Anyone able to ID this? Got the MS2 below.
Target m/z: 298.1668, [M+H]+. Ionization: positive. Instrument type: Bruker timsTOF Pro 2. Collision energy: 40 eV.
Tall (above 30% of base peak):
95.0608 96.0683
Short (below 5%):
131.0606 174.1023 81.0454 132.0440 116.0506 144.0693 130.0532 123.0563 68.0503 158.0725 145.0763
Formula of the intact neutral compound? C16H19N5O. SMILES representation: C(c1nc(-c2ccc(CN(C)C)cc2)no1)n1ccnc1C.
